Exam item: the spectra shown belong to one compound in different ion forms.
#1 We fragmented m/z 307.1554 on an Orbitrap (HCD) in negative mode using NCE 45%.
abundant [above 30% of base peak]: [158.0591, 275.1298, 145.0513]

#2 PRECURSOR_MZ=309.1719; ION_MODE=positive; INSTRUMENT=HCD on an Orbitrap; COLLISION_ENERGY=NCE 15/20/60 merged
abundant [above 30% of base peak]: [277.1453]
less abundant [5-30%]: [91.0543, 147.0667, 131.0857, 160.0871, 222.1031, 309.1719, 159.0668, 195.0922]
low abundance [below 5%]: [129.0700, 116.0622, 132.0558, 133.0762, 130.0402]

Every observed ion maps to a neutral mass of 308.1627 from 307.1554 as [M-H]-, 308.1646 from 309.1719 as [M+H]+.
What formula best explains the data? C18H20N4O. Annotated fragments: from the [M+H]+ precursor, 277.1453 C17H17N4+; 159.0668 C8H7N4+; 147.0667 C7H7N4+; 131.0857 C10H11+; 91.0543 C7H7+. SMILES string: C(CC)(CNc1ncnc2cnccc12)(OC)c1ccccc1. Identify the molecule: N-(2-Methoxy-2-phenylbutyl)pyrido[3,4-d]pyrimidin-4-amine.
